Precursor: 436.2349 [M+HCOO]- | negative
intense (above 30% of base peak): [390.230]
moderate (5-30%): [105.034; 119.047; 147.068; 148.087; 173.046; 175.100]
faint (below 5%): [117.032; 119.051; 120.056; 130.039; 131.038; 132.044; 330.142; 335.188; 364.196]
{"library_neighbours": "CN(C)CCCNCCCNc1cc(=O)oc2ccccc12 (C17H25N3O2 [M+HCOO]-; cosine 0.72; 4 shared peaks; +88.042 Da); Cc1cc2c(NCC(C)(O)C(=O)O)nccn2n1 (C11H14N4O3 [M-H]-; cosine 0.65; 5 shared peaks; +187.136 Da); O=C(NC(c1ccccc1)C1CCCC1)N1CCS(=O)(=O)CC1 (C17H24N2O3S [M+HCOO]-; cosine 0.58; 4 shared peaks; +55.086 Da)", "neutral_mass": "391.2372", "formula": "C23H29N5O", "fragments": "390.230 C23H28N5O-; 175.100 C9H11N4-; 173.046 C8H5N4O-; 147.068 C7H7N4-; 105.034 C7H5O-", "smiles": "CCn1cc(-c2nn(C)cc2C(=O)NCC2(Cc3ccccc3)CCCC2)cn1", "instrument": "Bruker timsTOF Pro 2", "collision_energy": "20/40/60 eV combined", "ccs": "216.3"}
